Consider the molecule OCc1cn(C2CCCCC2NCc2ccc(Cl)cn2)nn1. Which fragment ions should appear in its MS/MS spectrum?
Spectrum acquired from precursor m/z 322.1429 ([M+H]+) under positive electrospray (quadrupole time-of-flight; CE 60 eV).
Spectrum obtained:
DOMINANT (>30%): 90.0344 [C6H4N+] 99.0002 126.0111 [C6H5ClN+] | INTERMEDIATE (5-30%): 69.0580 [C4H7N+] 72.9848 77.0393 [C6H5+] 79.0550 [C6H7+] 81.0707 [C6H9+] 82.0657 [C5H8N+] 91.0418 [C6H5N+] 96.0814 [C6H10N+] 106.0657 114.0111 [C5H5ClN+] 164.0266 [C9H7ClN+] | MINOR (<5%): 80.0502 [C5H6N+] 134.0970
